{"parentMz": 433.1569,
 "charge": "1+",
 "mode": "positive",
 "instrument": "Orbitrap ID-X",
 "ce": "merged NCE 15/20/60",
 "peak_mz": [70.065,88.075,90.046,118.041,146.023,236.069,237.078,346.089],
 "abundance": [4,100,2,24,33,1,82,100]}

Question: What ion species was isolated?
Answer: [M+H]+
Question: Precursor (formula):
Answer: C25H25N2O3S+
Question: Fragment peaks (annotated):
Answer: 346.089 C21H16NO2S+, 237.078 C15H11NO2+, 146.023 C8H4NO2+, 118.041 C8H6O+, 88.075 C4H10NO+
Question: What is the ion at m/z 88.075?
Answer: C4H10NO+
Question: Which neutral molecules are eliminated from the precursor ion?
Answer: C4H9NO (morpholine) to 346.089
Question: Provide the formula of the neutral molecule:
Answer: C25H24N2O3S
Question: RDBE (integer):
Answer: 15
Question: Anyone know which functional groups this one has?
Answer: amide; thioether; benzene ring; morpholine
Question: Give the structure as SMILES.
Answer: O=C(Nc1ccccc1C(=O)N1CCOCC1)c1ccc(CSc2ccccc2)cc1
